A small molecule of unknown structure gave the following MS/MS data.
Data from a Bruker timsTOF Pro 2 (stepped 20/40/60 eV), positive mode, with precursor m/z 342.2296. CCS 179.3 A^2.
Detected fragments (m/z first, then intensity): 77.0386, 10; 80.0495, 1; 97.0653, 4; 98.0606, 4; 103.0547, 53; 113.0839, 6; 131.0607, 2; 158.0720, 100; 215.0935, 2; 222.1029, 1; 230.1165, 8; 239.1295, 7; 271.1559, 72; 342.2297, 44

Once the [M+H]+ adduct is accounted for, M = 342.2296 - 1.0073 = 341.2223 Da.
10 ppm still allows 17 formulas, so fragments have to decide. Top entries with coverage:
C19H27N5O +2.2 ppm, 100%
C19H35NS2 +3.6 ppm, 35%
C11H31N7O3S +4.1 ppm, 35%
Discriminating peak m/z 158.0720: C19H27N5O explains as C9H8N3+; C19H35NS2 has no candidate.
Top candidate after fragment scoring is C19H27N5O at +2.2 ppm with RDBE 9.
Taking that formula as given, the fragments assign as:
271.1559 C15H19N4O+, loss of pyrrolidine (C4H9N)
239.1295 C14H15N4+, loss of C5H13NO
230.1165 C12H14N4O+, loss of C7H14N
158.0720 C9H8N3+, loss of C10H20N2O
98.0606 C5H8NO+, loss of C14H20N4
97.0653 C6H9O+, loss of C13H19N5
77.0386 C6H5+, loss of C13H23N5O; phenyl
Candidate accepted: COC1CC(CN2CCCC2)N(Cc2cnn(-c3ccccc3)n2)C1, C19H27N5O.
